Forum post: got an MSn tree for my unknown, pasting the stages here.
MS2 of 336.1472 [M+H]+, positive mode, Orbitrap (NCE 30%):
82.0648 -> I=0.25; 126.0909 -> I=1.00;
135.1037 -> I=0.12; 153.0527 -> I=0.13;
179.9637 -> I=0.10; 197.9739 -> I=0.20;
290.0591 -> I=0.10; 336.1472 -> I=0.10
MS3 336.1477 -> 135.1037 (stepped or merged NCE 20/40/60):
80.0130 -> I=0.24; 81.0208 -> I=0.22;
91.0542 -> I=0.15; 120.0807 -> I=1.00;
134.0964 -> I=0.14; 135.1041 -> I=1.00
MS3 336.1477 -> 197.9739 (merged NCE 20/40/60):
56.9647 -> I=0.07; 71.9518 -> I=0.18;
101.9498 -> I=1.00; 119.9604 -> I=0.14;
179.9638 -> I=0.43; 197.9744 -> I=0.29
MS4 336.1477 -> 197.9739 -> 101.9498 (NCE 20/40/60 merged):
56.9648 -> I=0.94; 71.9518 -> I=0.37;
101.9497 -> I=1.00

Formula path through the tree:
C17H23ClN3O2+ -(C8H10ClN2O2)-> C9H13N+
1. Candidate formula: C17H22ClN3O2
2. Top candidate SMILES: O=C(CCC1CCNC1)NC1CCN(c2cccc(Cl)c2)C1=O
